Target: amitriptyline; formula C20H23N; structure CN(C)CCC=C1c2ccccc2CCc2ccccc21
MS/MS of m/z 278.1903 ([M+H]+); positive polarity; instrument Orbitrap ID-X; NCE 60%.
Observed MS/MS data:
High (>30%): 91.0541 [C7H7+],105.0697 [C8H9+],117.0697 [C9H9+],191.0858 [C15H11+]
Mid (5-30%): 84.0805 [C5H10N+],115.0541 [C9H7+],178.0778 [C14H10+],203.0858 [C16H11+]
